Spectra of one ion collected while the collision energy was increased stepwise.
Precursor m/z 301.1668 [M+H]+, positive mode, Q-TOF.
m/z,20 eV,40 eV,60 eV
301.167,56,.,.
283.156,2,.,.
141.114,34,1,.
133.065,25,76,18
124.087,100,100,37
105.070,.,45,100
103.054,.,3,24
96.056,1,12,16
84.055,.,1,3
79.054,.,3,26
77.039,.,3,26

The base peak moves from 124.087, C6H10N3+, at the lowest energy to 105.070, C8H9+, at the highest.
Q: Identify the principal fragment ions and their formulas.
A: 141.114 C6H13N4+, 133.065 C9H9O+, 124.087 C6H10N3+, 105.070 C8H9+, 103.054 C8H7+, 96.056 C4H6N3+, 79.054 C6H7+, 77.039 C6H5+
Q: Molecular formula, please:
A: C16H20N4O2
Q: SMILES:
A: CCC(NC(=O)C1CCOc2ccccc21)c1nc(C)n[nH]1
